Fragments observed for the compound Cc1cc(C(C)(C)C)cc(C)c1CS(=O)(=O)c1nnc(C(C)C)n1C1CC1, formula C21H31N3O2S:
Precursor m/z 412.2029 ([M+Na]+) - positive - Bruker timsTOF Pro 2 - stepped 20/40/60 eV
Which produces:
(119.0865,8)(C9H11+) (121.1013,5)(C9H13+) (133.1015,17) (135.1179,3) (145.1021,11)(C11H13+) (147.1171,3)(C11H15+) (160.1254,19)(C12H16+) (175.1488,100)(C13H19+) (239.1520,11) (279.1826,13) (348.2415,40) (412.2042,36)(C21H31N3NaO2S+)
